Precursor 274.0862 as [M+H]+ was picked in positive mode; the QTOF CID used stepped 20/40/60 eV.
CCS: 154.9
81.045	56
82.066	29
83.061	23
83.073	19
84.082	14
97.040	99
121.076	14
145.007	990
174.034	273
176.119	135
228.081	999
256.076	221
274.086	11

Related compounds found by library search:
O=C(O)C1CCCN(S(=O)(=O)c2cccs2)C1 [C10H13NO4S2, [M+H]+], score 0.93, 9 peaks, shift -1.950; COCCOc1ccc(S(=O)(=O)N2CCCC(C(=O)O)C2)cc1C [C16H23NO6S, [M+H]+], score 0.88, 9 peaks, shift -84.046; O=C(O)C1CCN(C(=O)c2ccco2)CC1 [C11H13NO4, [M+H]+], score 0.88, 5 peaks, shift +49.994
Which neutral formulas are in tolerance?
C10H15N3O4S (+2.2 ppm), C11H11N7S (-2.7 ppm), C7H13F2N3O6 (+6.2 ppm); 36 CHNOPSFCl formulas within 10 ppm
Top-ranked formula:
C10H15N3O4S
Which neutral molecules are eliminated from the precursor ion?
H2O (water) to 256.076; CH2O2 (formic acid (or H2O + CO)) to 228.081
functional_groups:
carboxylic acid; sulfonamide; piperidine; pyrazole
Name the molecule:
1-[(1-methyl-1H-pyrazol-4-yl)sulfonyl]piperidine-3-carboxylic acid
2D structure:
Cn1cc(S(=O)(=O)N2CCCC(C(=O)O)C2)cn1
